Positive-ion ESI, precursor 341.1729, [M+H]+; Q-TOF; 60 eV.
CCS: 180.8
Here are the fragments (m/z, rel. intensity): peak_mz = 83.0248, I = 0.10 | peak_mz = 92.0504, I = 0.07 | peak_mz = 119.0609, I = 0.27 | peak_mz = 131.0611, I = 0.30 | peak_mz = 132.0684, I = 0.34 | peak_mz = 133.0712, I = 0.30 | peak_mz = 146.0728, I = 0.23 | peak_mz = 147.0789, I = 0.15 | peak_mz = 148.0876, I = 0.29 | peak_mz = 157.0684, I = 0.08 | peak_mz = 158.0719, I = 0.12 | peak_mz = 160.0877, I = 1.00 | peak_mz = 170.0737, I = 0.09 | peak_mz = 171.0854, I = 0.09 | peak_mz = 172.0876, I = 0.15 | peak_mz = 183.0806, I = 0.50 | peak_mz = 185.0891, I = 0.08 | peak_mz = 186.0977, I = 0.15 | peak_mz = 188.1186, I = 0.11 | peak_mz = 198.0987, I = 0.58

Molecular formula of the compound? C17H20N6O2. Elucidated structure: N1(c2nc3ccccc3n2C)CCC(NC(C)=O)(c2nc(C)no2)C1.
